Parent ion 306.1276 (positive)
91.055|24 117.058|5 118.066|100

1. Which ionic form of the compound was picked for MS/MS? [M+H]+
2. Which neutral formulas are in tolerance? C8H19N9S2 (-0.5 ppm), C15H19N3O2S (+1.7 ppm), C10H20ClN7S (+4.5 ppm), C12H17F2N3O4 (+5.3 ppm); 39 CHNOPSFCl formulas within 10 ppm
3. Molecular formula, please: C15H19N3O2S
4. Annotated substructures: aniline nitrogen; sulfonamide; benzene ring; pyrazole
5. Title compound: 1-[(1-methyl-1H-pyrazol-3-yl)sulfonyl]-3-(propan-2-yl)-2,3-dihydro-1H-indole
6. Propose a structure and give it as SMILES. CC(C)C1CN(S(=O)(=O)c2ccn(C)n2)c2ccccc21
7. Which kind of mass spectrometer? Bruker timsTOF Pro 2
8. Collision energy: 60 eV
9. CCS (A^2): 244.0
